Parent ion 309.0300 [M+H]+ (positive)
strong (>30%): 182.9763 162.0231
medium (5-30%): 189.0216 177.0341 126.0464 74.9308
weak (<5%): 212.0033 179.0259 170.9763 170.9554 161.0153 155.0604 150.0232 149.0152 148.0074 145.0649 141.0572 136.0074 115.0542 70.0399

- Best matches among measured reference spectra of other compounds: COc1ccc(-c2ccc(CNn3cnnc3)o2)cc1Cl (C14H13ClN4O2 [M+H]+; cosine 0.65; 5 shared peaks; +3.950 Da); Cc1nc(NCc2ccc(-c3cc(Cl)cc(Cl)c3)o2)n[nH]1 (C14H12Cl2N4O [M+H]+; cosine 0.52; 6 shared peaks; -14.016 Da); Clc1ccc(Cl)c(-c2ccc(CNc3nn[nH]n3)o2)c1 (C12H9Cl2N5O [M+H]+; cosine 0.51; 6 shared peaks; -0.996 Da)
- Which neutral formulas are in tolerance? C13H10Cl2N4O (-1.4 ppm), C16H5FN2O4 (-2.0 ppm), C11H8N4O5S (+3.8 ppm), C9H16ClF2O3PS (+4.2 ppm); 45 CHNOPSFCl formulas within 5 ppm
- Based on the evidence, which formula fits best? C13H10Cl2N4O
- Proposed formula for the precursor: C13H11Cl2N4O+
- Structural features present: benzene ring, furan, aryl chloride
- Structure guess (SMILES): Clc1ccc(Cl)c(-c2ccc(CNn3cnnc3)o2)c1
- Compound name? N-{[5-(2,5-dichlorophenyl)-2-furyl]methyl}-4H-1,2,4-triazol-4-amine
- Instrument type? Orbitrap ID-X
- Collision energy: 60% (normalized)
